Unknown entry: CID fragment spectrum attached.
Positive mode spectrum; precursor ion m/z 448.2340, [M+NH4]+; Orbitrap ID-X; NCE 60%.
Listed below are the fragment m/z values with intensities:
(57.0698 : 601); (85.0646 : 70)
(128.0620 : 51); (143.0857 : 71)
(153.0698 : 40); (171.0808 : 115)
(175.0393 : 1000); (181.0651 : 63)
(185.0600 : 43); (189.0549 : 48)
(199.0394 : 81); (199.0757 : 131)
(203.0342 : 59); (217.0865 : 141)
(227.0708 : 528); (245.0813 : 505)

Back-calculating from [M+NH4]+, 448.2340 - 18.0338 yields a neutral mass of 430.2002 Da.
The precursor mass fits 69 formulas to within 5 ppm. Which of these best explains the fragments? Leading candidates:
C25H26N4O3 -0.7 ppm, 84%
C16H28FN8O3P -1.0 ppm, 76%
C17H28ClFN8O2 -1.4 ppm, 73%
C15H32FN4O7P +2.1 ppm, 86%
C24H30O7 +2.4 ppm, 100%
Chosen: C24H30O7. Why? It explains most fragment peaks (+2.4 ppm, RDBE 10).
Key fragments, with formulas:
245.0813 C14H13O4+, loss of C10H21NO3
227.0708 C14H11O3+, loss of C10H23NO4
217.0865 C13H13O3+, loss of C11H21NO4
199.0757 C13H11O2+, loss of C11H23NO5
175.0393 C10H7O3+, loss of C14H27NO4
171.0808 C12H11O+, loss of C12H23NO6
57.0698 C4H9+, loss of C20H25NO7; butyl cation
Parts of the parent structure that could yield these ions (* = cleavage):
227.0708 *C1c2c(ccc3ccc(=O)oc23)OC(C)(C)C1*
Hence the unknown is CC(C)CC(=O)OC1c2c(ccc3ccc(=O)oc23)OC(C)(C)C1OC(=O)CC(C)C, corresponding to C24H30O7.
Biosynthetic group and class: Shikimates and Phenylpropanoids / Coumarins / Pyranocoumarins
